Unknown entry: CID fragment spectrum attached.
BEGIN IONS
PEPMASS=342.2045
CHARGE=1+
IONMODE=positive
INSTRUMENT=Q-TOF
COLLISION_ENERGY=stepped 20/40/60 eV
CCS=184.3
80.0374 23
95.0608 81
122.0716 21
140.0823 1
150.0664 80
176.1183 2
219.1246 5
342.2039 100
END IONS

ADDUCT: [M+H]+
NEUTRAL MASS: 341.1964
FRAGMENTS: 150.0664 C7H8N3O+; 122.0716 C6H8N3+; 80.0374 C4H4N2+
FORMULA: C17H23N7O
RDBE: 10
GROUPS: amide; aniline nitrogen; piperidine
SMILES: CN(C)c1cnc(C(=O)N2CCCC(c3nncn3C3CC3)C2)cn1
